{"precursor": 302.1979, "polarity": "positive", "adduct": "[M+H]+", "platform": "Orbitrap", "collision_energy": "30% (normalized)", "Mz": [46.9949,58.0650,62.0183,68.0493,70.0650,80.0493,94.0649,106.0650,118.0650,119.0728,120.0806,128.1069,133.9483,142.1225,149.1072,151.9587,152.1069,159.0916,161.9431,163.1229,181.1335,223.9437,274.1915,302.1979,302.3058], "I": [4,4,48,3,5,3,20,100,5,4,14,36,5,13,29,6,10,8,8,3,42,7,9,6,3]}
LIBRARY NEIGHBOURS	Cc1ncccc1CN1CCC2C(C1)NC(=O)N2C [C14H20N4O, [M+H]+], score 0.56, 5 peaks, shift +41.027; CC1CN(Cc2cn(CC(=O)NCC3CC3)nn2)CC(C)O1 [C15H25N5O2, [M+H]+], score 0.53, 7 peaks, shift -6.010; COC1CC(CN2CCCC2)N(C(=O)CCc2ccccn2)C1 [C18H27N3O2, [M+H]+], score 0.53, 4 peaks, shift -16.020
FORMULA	C16H23N5O
SMILES	COC1CCN(Cc2cn(CCc3ccccn3)nn2)CC1
